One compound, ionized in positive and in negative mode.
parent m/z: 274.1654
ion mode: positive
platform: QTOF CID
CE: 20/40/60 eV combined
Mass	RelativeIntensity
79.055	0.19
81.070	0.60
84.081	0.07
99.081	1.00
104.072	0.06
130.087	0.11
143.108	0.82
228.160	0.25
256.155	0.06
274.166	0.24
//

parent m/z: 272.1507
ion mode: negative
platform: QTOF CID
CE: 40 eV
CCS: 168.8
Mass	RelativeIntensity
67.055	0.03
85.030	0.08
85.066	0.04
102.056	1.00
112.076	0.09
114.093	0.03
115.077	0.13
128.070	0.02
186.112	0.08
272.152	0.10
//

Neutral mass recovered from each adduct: 273.1581 from 274.1654 as [M+H]+; 273.1580 from 272.1507 as [M-H]-.
Chemical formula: C13H23NO5
Main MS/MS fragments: from the [M+H]+ precursor, 228.160 C12H22NO3+, 143.108 C8H15O2+, 99.081 C6H11O+, 81.070 C6H9+, 79.055 C6H7+
Best-matching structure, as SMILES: CC(OCC1CCCCO1)C(=O)NC(C)(C)C(=O)O
